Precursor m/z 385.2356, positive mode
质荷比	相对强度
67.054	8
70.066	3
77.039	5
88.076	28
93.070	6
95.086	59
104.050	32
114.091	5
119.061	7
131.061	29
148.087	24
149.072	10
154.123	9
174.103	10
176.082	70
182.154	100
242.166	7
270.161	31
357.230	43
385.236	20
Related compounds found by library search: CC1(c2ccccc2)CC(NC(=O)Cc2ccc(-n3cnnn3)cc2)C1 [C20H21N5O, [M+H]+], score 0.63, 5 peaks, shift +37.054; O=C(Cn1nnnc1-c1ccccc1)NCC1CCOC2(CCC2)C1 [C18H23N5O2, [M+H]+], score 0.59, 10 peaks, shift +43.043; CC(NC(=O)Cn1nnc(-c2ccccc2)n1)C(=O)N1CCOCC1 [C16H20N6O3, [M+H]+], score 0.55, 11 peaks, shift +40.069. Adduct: [M+H]+. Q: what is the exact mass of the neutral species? 384.2274. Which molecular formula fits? C20H28N6O2. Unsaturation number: 10. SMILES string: CC(NC(=O)Cn1nnc(-c2ccccc2)n1)C1(N2CCOCC2)CCCC1. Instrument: Bruker timsTOF Pro 2. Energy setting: 20/40/60 eV combined. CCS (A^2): 192.8.
